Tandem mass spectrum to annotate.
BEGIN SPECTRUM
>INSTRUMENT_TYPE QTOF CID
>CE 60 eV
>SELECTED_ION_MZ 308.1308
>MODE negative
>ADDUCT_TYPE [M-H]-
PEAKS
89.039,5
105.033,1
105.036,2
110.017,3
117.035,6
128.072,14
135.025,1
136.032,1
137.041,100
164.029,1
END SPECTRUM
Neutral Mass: 309.1376
Precursor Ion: C16H19FNO4-
Fragments: 137.041 C8H6FO-; 128.072 C6H10NO2-; 117.035 C8H5O-; 89.039 C7H5-
Formula: C16H20FNO4
Rdbe: 7
Groups: carboxylic acid; amide; methoxy; benzene ring; piperidine; aryl fluoride
Smiles: COc1ccc(CCC(=O)N2CCCC(C(=O)O)C2)cc1F
